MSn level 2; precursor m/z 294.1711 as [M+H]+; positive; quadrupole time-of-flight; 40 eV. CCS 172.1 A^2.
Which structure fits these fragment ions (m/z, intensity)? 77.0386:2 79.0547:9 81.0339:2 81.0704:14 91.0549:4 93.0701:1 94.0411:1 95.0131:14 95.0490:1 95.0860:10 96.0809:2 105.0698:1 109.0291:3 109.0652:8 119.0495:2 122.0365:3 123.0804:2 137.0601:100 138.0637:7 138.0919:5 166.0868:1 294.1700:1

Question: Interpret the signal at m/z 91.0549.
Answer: C7H7+
Question: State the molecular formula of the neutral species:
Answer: C16H23NO4
Question: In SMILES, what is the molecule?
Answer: CC(C)c1occc1C(=O)N1CCC(CCC(=O)O)CC1
